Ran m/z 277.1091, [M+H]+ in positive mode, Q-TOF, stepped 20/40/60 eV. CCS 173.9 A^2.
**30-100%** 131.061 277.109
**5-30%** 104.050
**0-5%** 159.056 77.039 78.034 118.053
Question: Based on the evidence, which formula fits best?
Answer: C16H12N4O
Question: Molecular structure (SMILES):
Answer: N#Cc1cccc(NC(=O)Cc2c[nH]c3ncccc23)c1
